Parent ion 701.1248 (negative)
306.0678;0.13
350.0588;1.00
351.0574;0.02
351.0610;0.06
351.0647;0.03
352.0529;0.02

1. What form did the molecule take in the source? [2M-H]-
2. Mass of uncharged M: 351.0662
3. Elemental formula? C20H14ClNO3
4. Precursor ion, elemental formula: C40H27Cl2N2O6-
5. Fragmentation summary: 350.0588 C20H13ClNO3-
6. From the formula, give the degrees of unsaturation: 14
7. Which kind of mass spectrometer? Bruker timsTOF Pro 2
8. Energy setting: 20 eV
9. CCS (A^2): 252.4
